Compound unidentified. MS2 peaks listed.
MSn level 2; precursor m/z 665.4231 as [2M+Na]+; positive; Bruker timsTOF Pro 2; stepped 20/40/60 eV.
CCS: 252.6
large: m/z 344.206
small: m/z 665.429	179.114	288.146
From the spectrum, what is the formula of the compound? C16H27N5O2. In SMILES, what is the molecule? CCCN1CCCN(C(=O)Nc2cnn(C(C)(C)C)c2)CC1=O.
